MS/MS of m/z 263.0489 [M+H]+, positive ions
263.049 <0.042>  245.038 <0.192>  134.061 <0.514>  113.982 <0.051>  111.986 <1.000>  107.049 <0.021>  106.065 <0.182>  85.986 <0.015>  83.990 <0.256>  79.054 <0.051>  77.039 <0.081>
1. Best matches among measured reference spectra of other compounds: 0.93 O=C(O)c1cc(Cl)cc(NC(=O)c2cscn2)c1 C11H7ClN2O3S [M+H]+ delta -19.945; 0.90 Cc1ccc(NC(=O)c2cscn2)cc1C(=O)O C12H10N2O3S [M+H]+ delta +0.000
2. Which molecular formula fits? C12H10N2O3S
3. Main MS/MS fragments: 245.038 C12H9N2O2S+; 134.061 C8H8NO+; 111.986 C4H2NOS+; 106.065 C7H8N+; 83.990 C3H2NS+
4. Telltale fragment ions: 77.039 = phenyl
5. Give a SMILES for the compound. Cc1ccc(C(=O)O)cc1NC(=O)c1cscn1
6. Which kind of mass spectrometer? Bruker timsTOF Pro 2
7. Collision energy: stepped 20/40/60 eV
8. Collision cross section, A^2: 157.3
